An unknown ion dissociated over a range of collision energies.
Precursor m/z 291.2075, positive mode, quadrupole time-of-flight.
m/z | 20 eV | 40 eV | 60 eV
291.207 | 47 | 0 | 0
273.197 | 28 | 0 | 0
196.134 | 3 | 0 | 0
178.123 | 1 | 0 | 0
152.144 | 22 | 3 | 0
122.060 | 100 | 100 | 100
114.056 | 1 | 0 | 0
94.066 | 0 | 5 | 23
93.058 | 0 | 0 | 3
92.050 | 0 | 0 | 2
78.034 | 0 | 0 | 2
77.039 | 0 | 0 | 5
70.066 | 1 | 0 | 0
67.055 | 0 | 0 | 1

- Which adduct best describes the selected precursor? [M+H]+
- Determine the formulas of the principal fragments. 273.197 C17H25N2O+; 152.144 C10H18N+; 122.060 C7H8NO+; 94.066 C6H8N+
- Which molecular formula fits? C17H26N2O2
- Structure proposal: C1CCCC(O)C1C1CCCN1C(=O)c1ccc(C)n1C
